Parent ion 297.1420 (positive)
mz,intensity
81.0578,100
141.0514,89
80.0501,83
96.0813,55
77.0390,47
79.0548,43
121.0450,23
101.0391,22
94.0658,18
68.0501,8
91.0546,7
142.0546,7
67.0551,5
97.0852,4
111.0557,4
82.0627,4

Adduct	[M+H]+
Formula	C15H18F2N2O2
Fragments	141.0514 C8H7F2+; 121.0450 C8H6F+; 96.0813 C6H10N+; 81.0578 C5H7N+; 77.0390 C6H5+
Rdbe	7
Smiles	O=C(NCCc1cccc(F)c1F)N1CC(O)(C2CC2)C1
Instrument	Bruker timsTOF Pro 2
Collision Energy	40 eV
Ccs	165.2
